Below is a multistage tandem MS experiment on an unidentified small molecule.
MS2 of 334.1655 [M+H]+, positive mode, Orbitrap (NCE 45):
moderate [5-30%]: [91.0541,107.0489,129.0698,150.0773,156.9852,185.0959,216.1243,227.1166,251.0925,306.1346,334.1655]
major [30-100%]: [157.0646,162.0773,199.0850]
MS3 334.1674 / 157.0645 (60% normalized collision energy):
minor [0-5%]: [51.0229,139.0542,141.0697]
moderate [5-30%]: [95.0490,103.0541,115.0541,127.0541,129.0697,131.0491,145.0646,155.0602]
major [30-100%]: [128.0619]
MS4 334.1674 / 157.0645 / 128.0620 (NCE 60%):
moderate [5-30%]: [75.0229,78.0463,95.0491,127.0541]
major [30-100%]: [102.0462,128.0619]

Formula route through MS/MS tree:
C19H20N5O+, minus C8H11N5 gives C11H9O+, minus CHO gives C10H8+
{"formula": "C19H19N5O", "smiles": "Cn1ncc2c(N3CCCC4(C=Cc5ccccc5O4)C3)ncnc21"}
